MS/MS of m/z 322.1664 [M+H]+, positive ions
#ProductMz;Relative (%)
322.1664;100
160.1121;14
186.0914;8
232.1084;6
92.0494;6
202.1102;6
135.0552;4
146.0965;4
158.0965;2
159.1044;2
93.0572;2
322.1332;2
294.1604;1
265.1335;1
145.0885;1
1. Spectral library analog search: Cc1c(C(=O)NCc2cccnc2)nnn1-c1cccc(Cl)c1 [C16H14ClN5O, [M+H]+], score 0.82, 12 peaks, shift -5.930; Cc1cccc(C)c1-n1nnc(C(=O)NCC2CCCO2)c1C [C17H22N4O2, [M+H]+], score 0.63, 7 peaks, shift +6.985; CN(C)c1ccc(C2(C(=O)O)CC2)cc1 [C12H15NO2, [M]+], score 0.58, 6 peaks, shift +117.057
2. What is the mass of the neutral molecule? 321.1590
3. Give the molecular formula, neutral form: C18H19N5O
4. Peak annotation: 135.0552 C7H7N2O+; 92.0494 C6H6N+
5. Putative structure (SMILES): Cc1ccc(-n2nnc(C(=O)NCc3cccnc3)c2C)c(C)c1
6. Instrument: Orbitrap ID-X
7. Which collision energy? NCE 20%
